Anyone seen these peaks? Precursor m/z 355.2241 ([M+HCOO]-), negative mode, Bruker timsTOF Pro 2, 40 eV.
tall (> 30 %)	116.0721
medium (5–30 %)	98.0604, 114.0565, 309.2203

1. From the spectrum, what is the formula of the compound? C17H30N2O3
2. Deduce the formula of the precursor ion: C18H31N2O5-
3. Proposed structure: O=C(NC1CCC2(CCCCC2)CC1)N1CC(O)CC1CO
